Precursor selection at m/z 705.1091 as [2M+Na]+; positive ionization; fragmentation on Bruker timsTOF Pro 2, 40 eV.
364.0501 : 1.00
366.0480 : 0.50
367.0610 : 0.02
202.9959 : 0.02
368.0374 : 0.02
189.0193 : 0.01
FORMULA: C14H16ClN3O3S
